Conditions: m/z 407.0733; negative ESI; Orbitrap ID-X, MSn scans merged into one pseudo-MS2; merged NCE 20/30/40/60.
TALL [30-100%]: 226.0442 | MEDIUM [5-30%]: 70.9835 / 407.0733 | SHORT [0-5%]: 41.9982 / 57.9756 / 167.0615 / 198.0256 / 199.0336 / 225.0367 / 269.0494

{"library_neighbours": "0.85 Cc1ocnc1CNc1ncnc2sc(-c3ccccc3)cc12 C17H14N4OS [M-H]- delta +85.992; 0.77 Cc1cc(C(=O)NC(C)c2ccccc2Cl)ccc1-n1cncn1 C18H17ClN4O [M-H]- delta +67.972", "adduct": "[M-H]-", "candidate_formulas": "C14H24F3O4PS2 (0.0 ppm), C21H17ClN4OS (-1.4 ppm), C20H21ClO5S (+1.8 ppm), C19H21O6PS (+2.3 ppm), C17H18FN4O3PS (-3.8 ppm); 119 CHNOPSFCl formulas within 5 ppm", "formula": "C21H17ClN4OS", "fragments": "226.0442 C12H8N3S-", "diagnostic_ions": "41.9982 = cyanate", "smiles": "Nc1c(C(=O)NCCc2ccc(Cl)cc2)sc2nc(-c3ccncc3)ccc12"}
